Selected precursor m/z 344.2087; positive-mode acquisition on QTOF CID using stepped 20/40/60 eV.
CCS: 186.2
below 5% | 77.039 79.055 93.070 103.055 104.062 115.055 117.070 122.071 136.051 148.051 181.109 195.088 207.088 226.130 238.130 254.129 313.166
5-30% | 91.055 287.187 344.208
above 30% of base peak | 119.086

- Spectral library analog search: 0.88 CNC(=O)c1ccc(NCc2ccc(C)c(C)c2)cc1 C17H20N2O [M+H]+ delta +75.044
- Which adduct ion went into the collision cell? [M+H]+
- Which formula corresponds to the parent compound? C18H25N5O2
- NEUTRAL_LOSSES: CH5N (methylamine) to 313.166
- Signature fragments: 91.055 = benzyl/tropylium; 77.039 = phenyl
- What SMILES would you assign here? CNC(=O)Cn1nc(NC(=O)N(C)Cc2c(C)cccc2C)cc1C
